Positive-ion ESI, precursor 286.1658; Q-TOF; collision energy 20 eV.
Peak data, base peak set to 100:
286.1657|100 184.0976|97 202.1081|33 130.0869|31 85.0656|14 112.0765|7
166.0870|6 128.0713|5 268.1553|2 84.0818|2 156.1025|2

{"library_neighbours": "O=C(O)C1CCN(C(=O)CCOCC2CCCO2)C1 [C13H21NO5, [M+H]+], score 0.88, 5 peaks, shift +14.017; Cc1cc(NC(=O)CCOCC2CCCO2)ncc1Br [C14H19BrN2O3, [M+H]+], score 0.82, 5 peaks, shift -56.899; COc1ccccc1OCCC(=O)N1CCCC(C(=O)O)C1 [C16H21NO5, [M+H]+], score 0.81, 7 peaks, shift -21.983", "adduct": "[M+H]+", "formula": "C14H23NO5", "precursor_ion": "C14H24NO5+", "smiles": "O=C(O)C1CCCN(C(=O)CCOCC2CCCO2)C1"}
